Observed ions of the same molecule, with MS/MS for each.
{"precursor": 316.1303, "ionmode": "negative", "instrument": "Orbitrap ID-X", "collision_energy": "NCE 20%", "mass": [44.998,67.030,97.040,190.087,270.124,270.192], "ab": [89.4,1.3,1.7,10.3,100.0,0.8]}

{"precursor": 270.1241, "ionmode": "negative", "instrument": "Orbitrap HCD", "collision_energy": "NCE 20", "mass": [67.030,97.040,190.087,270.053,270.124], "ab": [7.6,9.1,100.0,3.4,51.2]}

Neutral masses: 271.1321 from 316.1303 as [M+HCOO]-; 271.1314 from 270.1241 as [M-H]-.
Q: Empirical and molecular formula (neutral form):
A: C15H17N3O2
Q: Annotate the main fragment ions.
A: from the [M+HCOO]- precursor, 270.124 C15H16N3O2-, 190.087 C11H12NO2-
Q: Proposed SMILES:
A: CC1(C)COc2ccc(C(=O)NCc3ccn[nH]3)cc21
